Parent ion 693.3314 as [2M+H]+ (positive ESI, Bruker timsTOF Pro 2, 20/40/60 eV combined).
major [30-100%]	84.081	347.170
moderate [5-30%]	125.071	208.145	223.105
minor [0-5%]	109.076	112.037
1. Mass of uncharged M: 346.1617
2. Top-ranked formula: C15H21F3N4O2
3. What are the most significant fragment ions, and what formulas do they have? 223.105 C9H14F3N2O+, 125.071 C6H9N2O+, 84.081 C5H10N+
4. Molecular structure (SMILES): O=C(CNCC(F)(F)F)N1CCCCC1c1nnc(C2CCC2)o1
